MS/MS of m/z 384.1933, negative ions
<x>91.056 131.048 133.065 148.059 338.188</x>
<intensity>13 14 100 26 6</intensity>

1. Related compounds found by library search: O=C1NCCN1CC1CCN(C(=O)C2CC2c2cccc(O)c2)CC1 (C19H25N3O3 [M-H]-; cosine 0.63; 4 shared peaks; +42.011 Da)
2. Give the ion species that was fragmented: [M+HCOO]-
3. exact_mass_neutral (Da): 339.1947
4. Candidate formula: C20H25N3O2
5. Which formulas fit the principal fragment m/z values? 338.188 C20H24N3O2-; 133.065 C9H9O-; 131.048 C9H7O-; 91.056 C7H7-
6. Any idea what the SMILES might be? CC(NC(=O)N1CCOC(CCc2ccccc2)C1)c1ccncc1
7. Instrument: Bruker timsTOF Pro 2
8. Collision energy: 40 eV
9. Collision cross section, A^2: 197.3
